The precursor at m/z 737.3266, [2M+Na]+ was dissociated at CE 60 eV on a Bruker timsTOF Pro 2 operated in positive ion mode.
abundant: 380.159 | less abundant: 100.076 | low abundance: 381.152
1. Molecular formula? C19H23N3O4
2. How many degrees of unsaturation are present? 10
3. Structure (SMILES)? COc1ccccc1C1(NC(=O)c2coc(CN3CCC(O)C3)n2)CC1
